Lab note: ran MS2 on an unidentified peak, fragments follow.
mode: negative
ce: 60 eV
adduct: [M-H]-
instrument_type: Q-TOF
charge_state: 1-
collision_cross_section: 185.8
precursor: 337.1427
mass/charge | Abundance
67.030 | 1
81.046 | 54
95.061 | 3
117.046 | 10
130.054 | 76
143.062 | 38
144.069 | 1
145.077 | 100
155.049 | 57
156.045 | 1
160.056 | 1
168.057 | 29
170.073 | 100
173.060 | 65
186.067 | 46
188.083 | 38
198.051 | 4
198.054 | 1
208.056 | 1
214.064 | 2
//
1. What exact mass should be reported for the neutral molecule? 338.1491
2. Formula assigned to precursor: C17H17N6O2-
3. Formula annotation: C17H18N6O2
4. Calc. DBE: 12
5. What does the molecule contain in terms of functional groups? amide; benzene ring; pyrazole
6. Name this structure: N-[5-carbamoyl-2-(4-methyl-1H-pyrazol-1-yl)phenyl]-1-ethyl-1H-pyrazole-4-carboxamide
7. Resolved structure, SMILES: CCn1cc(C(=O)Nc2cc(C(N)=O)ccc2-n2cc(C)cn2)cn1
